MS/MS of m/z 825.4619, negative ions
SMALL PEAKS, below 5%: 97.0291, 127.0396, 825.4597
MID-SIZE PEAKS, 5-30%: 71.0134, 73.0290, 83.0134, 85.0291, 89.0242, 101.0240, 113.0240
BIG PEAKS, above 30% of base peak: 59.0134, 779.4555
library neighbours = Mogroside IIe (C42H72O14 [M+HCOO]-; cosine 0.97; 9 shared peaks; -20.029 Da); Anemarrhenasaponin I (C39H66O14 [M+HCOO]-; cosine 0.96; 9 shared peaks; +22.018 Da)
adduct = [M+HCOO]-
neutral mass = 780.4660
formula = C42H68O13
neutral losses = CH2O2 (formic acid from the adduct) to 779.4555
np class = Terpenoids / Triterpenoids / Oleanane triterpenoids
smiles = CC1OC(OC2CCC3(C)C(CCC4(C)C3C=CC35OCC6(CCC(C)(C)CC63)C(O)CC45C)C2(C)CO)C(O)C(OC2OC(CO)C(O)C(O)C2O)C1O
main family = Apiaceae
instrument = Orbitrap ID-X
collision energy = stepped or merged NCE 15/20/60
